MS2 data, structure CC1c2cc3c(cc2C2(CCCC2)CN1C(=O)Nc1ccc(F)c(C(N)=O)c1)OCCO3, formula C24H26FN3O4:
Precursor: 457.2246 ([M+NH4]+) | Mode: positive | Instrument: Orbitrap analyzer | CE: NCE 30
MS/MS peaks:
strong (>30%): 260.1643 [C16H22NO2+] 163.0752 [C10H11O2+] 149.0595 [C9H9O2+] 217.1222 [C14H17O2+] 243.1379 [C16H19O2+] 44.0494 [C2H6N+] 440.1976 [C24H27FN3O4+]
medium (5-30%): 278.1301 [C14H17FN3O2+] 224.0828 [C10H11FN3O2+] 423.1717 [C24H24FN2O4+] 98.0962 [C6H12N+] 198.0671 [C8H9FN3O2+] 258.1490 [C16H20NO2+]
weak (<5%): 286.1438 [C17H20NO3+] 81.0697 [C6H9+] 276.1145 [C14H15FN3O2+] 181.0402
